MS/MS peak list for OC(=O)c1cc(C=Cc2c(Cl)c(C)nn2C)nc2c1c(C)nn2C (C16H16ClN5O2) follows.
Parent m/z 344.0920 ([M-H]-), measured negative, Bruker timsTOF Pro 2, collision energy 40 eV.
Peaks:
over 30%	285.0780
5 to 30%	129.0222 [C5H6ClN2-] / 270.0553 [C13H9ClN5-] / 300.1032 [C15H15ClN5-]
up to 5%	87.9952 / 134.0705 [C7H8N3-] / 227.1331 / 243.0448 / 249.1015 / 257.0709
